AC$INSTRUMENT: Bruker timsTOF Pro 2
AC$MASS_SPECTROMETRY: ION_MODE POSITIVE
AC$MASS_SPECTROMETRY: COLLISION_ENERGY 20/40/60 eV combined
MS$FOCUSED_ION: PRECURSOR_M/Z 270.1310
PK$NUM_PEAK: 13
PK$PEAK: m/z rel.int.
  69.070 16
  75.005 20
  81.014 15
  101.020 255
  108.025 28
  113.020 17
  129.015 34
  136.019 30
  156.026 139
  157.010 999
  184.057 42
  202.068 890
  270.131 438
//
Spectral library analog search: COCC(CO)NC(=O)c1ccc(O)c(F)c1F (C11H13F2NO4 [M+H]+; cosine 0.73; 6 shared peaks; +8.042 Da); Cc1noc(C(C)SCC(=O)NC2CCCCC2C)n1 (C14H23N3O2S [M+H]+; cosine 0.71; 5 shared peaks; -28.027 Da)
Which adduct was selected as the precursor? [M+H]+
Which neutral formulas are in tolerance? C14H17F2NO2 (+3.7 ppm), C8H19N3O7 (+5.3 ppm), C9H15F4N5 (-9.8 ppm); 18 CHNOPSFCl formulas within 10 ppm
Formula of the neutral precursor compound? C14H17F2NO2
Hydrogen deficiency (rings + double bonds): 6
Predicted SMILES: CCN(C(=O)c1c(O)cc(F)cc1F)C1CCCC1
